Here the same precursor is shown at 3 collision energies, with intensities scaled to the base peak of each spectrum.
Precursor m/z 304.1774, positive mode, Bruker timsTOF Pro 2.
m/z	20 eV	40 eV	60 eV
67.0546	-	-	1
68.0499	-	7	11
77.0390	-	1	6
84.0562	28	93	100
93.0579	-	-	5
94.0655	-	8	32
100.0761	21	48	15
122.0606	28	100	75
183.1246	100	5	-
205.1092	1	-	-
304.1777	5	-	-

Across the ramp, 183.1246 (C8H15N4O+) is the base peak at the low end and 84.0562 (C3H6N3+) at the high end.
Q: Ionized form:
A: [M+H]+
Q: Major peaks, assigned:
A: 183.1246 C8H15N4O+; 122.0606 C7H8NO+; 100.0761 C5H10NO+; 94.0655 C6H8N+; 84.0562 C3H6N3+; 68.0499 C4H6N+
Q: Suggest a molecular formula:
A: C15H21N5O2
Q: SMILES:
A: COC1CC(c2nncn2C)N(C(=O)c2[nH]c(C)cc2C)C1
